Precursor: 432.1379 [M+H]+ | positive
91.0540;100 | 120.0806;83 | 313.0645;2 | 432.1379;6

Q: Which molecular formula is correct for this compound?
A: C24H21N3O3S
Q: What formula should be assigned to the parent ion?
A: C24H22N3O3S+
Q: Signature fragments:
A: 91.0540 = benzyl/tropylium
Q: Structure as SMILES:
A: N#Cc1c(NC(=O)C2COc3ccccc3O2)sc2c1CCN(Cc1ccccc1)C2
Q: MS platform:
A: Orbitrap ID-X
Q: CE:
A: stepped or merged NCE 20/30/60
